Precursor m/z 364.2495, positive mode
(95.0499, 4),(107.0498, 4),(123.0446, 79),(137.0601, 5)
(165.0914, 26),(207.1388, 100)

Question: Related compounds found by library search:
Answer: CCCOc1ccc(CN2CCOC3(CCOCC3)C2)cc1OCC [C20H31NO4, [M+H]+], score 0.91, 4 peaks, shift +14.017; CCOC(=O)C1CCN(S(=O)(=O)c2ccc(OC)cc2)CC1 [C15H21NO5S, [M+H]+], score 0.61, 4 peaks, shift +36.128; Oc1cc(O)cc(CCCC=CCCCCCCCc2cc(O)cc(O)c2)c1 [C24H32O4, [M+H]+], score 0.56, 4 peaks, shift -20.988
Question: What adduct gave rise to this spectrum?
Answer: [M+H]+
Question: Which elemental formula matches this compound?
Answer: C21H33NO4
Question: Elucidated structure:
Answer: CCCOc1ccc(CN2CCOC3(CCOCC3)C2)c(OCCC)c1
Question: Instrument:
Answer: Bruker timsTOF Pro 2
Question: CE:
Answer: stepped 20/40/60 eV
